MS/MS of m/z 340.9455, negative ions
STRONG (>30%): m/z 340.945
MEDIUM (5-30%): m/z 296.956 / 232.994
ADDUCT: [M-H]-
NEUTRAL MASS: 341.9536
FORMULA: C12H7ClN2O4S2
FRAGMENTS: 296.956 C11H6ClN2O2S2-
NEUTRAL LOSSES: CO2 (carbon dioxide) to 296.956
SMILES: N#Cc1cc(NS(=O)(=O)c2ccc(C(=O)O)s2)ccc1Cl
INSTRUMENT: Orbitrap ID-X
COLLISION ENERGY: NCE 20%
